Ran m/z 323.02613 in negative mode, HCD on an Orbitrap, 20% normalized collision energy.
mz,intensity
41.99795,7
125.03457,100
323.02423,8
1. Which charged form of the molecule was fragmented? [M-H]-
2. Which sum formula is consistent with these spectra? C14H13ClN2O3S
3. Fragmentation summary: 41.99795 CNO-
4. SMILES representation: COc1ccc2c(Cl)c(C(=O)NNC(=O)C3CC3)sc2c1
